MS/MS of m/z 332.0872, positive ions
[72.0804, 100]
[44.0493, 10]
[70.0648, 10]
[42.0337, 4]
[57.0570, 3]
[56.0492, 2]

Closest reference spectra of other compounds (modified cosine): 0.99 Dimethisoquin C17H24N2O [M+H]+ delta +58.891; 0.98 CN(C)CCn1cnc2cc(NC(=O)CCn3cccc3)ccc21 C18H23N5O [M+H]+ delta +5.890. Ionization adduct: [M+H]+. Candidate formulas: C18H18ClNOS (+0.5 ppm), C9H14FN9S2 (+0.5 ppm), C13H15F2N3O3S (-0.9 ppm), C16H11F6N (+1.1 ppm); 33 CHNOPSFCl formulas within 5 ppm. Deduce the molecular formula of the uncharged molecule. C18H18ClNOS. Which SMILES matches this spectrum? CN(C)CCOC1=Cc2ccccc2Sc2ccc(Cl)cc21. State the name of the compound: zotepine. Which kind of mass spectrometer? Orbitrap ID-X. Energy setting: 60% (normalized).
